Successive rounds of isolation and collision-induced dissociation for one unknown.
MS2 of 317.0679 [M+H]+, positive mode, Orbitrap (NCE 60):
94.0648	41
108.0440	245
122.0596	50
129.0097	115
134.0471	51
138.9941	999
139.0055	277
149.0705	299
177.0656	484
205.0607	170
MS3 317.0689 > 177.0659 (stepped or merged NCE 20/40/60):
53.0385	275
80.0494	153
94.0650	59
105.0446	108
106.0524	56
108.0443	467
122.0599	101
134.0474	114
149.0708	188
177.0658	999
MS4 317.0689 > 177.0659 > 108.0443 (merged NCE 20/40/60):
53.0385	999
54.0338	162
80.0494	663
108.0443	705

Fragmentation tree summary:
C16H14ClN2O3+ -(C7H5ClO)-> C9H9N2O2+
Formula: C16H13ClN2O3
Which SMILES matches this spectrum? COc1cc(C)c2c(N)c(C(=O)c3ccc(Cl)cc3)oc2n1
